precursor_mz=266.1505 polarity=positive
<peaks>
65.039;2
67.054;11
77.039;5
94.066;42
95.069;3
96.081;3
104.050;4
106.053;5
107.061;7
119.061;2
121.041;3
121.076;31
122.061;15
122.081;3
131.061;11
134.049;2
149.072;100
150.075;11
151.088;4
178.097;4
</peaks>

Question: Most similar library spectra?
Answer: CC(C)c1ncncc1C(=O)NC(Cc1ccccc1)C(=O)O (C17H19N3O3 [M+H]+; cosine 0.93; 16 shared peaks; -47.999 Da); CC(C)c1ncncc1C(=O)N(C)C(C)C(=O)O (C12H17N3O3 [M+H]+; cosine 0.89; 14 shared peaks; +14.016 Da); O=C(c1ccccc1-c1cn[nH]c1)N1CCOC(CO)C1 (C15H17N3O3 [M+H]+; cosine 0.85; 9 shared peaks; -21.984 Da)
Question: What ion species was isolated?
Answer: [M+H]+
Question: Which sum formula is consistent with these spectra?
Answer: C13H19N3O3
Question: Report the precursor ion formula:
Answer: C13H20N3O3+
Question: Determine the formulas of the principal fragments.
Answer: 151.088 C8H11N2O+, 149.072 C8H9N2O+, 131.061 C8H7N2+, 121.076 C7H9N2+, 107.061 C6H7N2+, 106.053 C6H6N2+, 104.050 C7H6N+, 67.054 C5H7+
Question: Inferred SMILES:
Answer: CC(C)c1ncncc1C(=O)NCC(C)(C)C(=O)O
Question: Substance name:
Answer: 2,2-dimethyl-3-{[4-(propan-2-yl)pyrimidin-5-yl]formamido}propanoic acid
Question: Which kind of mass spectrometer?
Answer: Bruker timsTOF Pro 2
Question: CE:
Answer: 40 eV
Question: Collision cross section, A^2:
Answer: 166.1
